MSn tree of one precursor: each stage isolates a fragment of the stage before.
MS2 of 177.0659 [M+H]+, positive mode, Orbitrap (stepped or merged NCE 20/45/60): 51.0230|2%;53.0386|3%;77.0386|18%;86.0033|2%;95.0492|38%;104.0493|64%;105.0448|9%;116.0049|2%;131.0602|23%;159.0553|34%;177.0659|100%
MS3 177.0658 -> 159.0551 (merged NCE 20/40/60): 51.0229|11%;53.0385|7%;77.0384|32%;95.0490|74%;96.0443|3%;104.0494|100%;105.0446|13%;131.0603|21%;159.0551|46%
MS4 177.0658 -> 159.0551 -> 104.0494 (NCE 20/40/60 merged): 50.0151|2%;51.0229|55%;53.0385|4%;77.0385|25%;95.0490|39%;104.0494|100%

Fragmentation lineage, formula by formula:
C9H9N2O2+ -(H2O)-> C9H7N2O+ -(C2HNO)-> C7H6N+
FORMULA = C9H8N2O2
SMILES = Cc1cc(C(=O)O)c2[nH]ncc2c1
